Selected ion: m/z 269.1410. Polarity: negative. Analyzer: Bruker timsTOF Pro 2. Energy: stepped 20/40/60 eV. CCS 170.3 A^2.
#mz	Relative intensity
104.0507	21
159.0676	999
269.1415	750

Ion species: [M-H]-. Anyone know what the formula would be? C15H18N4O. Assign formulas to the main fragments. 159.0676 C8H7N4-. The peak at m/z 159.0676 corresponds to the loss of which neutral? C7H10O. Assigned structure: C(=O)(CC1CCCC1)Nc1cc(-c2ccncc2)n[nH]1.
